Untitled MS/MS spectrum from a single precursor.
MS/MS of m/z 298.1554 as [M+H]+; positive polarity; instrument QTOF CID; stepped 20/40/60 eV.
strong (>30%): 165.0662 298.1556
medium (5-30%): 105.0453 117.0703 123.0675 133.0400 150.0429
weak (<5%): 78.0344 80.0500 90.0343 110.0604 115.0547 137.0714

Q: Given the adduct [M+H]+, what is the neutral mass? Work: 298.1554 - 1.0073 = 297.1481 Da.
22 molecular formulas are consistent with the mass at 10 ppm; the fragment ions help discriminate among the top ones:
C8H21FN7O2P +1.0 ppm, 20%
C10H19N9S -1.0 ppm, 14%
C17H19N3O2 +1.3 ppm, 93%
C14H20FN3O3 -2.5 ppm, 93%
C10H16FN9O +6.5 ppm, 30%
Fragment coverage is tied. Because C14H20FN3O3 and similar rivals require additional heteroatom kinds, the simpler C17H19N3O2 is chosen (+1.3 ppm; RDBE 10).
So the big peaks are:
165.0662 C8H9N2O2+, loss of C9H11N
133.0400 C7H5N2O+, loss of C10H15NO
123.0675 C7H9NO+, loss of C10H11N2O
117.0703 C9H9+, loss of C8H11N3O2
105.0453 C6H5N2+, loss of C11H15NO2
Confirmed: COc1cc(CNC(=O)NC2Cc3ccccc3C2)ccn1 (C17H19N3O2).
